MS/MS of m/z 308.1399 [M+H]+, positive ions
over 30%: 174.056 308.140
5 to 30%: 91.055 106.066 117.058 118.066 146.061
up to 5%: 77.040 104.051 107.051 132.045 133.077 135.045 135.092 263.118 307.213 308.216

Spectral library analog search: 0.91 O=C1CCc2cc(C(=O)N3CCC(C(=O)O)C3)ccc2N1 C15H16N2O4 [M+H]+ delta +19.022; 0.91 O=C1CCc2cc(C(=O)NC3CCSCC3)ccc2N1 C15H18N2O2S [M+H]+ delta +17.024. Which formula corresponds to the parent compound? C18H17N3O2. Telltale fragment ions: 91.055 = benzyl/tropylium. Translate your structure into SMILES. O=C1CCc2cc(C(=O)N3CCc4ncccc4C3)ccc2N1. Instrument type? Bruker timsTOF Pro 2. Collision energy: 20/40/60 eV combined. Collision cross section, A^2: 181.9.
